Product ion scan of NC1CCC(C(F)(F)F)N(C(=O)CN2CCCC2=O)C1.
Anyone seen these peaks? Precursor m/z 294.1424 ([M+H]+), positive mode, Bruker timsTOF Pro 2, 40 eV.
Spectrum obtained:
>30%	98.0587 [C5H8NO+]	70.0653 [C4H8N+]	69.0333 [C4H5O+]
Ion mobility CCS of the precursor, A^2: 152.2
